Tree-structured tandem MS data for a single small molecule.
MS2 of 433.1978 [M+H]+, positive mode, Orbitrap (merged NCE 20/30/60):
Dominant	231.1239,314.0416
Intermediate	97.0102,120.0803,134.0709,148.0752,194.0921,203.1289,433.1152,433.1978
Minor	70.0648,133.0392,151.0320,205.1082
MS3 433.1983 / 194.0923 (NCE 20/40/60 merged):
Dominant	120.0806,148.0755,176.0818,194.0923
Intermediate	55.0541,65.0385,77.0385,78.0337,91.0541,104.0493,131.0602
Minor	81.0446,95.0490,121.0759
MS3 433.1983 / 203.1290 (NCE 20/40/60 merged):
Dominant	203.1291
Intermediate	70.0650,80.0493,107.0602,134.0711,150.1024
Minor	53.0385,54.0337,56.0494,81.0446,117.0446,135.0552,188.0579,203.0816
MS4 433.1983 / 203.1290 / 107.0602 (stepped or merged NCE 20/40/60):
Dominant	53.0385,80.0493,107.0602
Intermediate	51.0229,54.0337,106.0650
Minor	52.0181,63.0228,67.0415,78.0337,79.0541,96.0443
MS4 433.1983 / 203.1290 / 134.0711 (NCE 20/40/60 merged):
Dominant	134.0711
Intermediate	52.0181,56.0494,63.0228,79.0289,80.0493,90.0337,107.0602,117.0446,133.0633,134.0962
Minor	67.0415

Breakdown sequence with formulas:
C23H25N6O3+, minus C12H10N2O3 gives C11H15N4+, minus C5H8N2 gives C6H7N2+
C23H25N6O3+, minus C12H10N2O3 gives C11H15N4+, minus C4H7N gives C7H8N3+
{"formula": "C23H24N6O3", "smiles": "COc1ccccc1-c1ccc(=O)n(C2CN(C(=O)c3ccc(N4CCCC4)nn3)C2)n1"}
